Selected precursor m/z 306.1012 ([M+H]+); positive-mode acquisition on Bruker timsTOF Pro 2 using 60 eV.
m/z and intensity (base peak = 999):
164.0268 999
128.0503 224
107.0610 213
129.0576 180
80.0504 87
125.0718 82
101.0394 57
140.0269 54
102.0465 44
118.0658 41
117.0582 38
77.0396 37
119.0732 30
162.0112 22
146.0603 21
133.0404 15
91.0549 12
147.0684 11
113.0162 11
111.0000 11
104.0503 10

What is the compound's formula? C15H16ClN3O2
Name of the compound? 5-chloro-2-(ethylamino)-N-(5-methyl-6-oxo-1,6-dihydropyridin-3-yl)benzamide
Write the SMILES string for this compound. CCNc1ccc(Cl)cc1C(=O)Nc1c[nH]c(=O)c(C)c1
